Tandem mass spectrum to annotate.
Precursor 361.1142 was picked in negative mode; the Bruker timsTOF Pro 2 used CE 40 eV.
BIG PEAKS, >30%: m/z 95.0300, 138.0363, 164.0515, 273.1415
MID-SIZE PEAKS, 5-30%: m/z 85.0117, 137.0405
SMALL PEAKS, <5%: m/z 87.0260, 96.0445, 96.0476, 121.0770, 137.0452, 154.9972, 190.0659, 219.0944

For [M-H]- the neutral molecule weighs 361.1142 + 1.0073 = 362.1215.
Elemental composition C17H19FN4O2S (+0.6 ppm, RDBE 10), picked from 106 formulas within 10 ppm.
Consistent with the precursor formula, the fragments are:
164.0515 C9H7FNO-, loss of C8H11N3OS
138.0363 C7H5FNO-, loss of C10H13N3OS
137.0405 C8H6FO-, loss of C9H12N4OS
96.0445 C5H6NO-, loss of C12H12FN3OS
95.0300 C6H4F-, loss of C11H14N4O2S
Structural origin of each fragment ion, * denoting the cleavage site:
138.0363 *NC(=O)c1ccc(F)cc1
95.0300 *c1ccc(F)cc1
The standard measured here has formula C17H19FN4O2S and structure C1(NC(=O)c2ccc(F)cc2)CCN(C(=O)c2snnc2CC)CC1.
